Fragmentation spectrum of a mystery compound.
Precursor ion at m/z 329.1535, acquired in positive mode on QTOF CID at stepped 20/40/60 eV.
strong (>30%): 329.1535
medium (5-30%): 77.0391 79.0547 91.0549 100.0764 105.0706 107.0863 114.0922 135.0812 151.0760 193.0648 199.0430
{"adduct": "[M+H]+", "formula": "C15H24N2O4S", "groups": "methoxy, tertiary amine, sulfonamide, benzene ring, morpholine", "smiles": "COc1ccc(S(=O)(=O)NCCN2CCOCC2)c(C)c1C"}
